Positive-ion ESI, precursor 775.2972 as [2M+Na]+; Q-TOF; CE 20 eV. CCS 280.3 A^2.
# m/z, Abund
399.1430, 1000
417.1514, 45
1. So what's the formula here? C21H20N4O3
2. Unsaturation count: 14
